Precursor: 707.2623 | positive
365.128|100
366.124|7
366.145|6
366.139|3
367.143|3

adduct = [2M+Na]+
formula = C19H19FN2O3
instrument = Bruker timsTOF Pro 2
collision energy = 20 eV
